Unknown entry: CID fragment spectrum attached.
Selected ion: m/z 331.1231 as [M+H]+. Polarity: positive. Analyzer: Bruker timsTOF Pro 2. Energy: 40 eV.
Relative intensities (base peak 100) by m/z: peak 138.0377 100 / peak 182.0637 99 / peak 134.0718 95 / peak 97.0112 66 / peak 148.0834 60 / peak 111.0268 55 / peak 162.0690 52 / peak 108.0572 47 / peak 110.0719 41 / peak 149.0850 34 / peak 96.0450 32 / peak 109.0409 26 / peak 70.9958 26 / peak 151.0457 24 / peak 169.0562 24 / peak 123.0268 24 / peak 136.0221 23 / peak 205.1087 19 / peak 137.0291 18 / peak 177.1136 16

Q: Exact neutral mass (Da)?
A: 330.1150
Q: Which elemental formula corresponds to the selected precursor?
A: C16H19N4O2S+
Q: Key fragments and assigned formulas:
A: 182.0637 C9H12NOS+, 138.0377 C7H8NS+, 134.0718 C7H8N3+
Q: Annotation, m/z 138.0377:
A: C7H8NS+
Q: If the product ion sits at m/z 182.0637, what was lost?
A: C7H7N3O
Q: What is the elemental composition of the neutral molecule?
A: C16H18N4O2S
Q: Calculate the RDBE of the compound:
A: 10
Q: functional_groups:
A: tertiary amine, morpholine, thiophene, pyrazole
Q: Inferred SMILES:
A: Cn1cc(-c2cc(CN3CCOC(c4cccs4)C3)on2)cn1
